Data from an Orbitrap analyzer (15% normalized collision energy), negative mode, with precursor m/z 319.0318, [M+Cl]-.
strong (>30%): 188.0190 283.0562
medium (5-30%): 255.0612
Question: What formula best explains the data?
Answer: C12H13FN2O3S
Question: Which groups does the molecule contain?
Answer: sulfonamide; benzene ring; aryl fluoride
Question: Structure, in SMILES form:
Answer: Cc1c(F)cccc1S(=O)(=O)NCCc1cnoc1
